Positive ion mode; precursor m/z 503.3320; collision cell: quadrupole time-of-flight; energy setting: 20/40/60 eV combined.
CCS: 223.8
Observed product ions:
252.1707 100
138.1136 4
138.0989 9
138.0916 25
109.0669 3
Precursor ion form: [2M+H]+
Q: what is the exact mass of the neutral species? 251.1634
Proposed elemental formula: C13H21N3O2
Rings/DBs: 5
What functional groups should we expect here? amide, lactam, secondary amine, piperidine, piperazine
Identity: 4-{6-azaspiro[2.5]octane-1-carbonyl}-3-methylpiperazin-2-one
Which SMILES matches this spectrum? CC1C(=O)NCCN1C(=O)C1CC12CCNCC2
